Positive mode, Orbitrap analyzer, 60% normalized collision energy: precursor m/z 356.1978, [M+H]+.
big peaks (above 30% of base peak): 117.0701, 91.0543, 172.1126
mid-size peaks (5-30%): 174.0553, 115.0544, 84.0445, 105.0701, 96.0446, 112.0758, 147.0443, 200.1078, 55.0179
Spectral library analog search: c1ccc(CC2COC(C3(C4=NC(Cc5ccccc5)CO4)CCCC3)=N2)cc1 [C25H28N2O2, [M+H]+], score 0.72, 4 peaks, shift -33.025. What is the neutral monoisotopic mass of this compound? 355.1896. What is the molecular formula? C20H25N3O3. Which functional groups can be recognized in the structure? amide, lactam, benzene ring. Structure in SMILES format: CC1(C(=O)NC2CC(=O)N(C3CC3c3ccccc3)C2)CCC(=O)NC1.
